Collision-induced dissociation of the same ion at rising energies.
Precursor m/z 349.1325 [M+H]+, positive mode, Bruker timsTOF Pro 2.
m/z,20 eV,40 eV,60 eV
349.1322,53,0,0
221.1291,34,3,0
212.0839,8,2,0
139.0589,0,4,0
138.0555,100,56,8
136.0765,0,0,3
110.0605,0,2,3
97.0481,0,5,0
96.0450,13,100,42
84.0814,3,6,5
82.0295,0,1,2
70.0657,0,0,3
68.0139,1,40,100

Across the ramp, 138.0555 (C7H8NO2+) is the base peak at the low end and 68.0139 (C3H2NO+) at the high end.
FRAGMENTS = 221.1291 C12H17N2O2+; 138.0555 C7H8NO2+; 96.0450 C5H6NO+; 68.0139 C3H2NO+
FORMULA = C18H21ClN2O3
SMILES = o1nc(CC)c(C(=O)N2CCC(Oc3ccccc3Cl)CC2)c1C
NAME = 4-(2-chlorophenoxy)-1-(3-ethyl-5-methyl-1,2-oxazole-4-carbonyl)piperidine
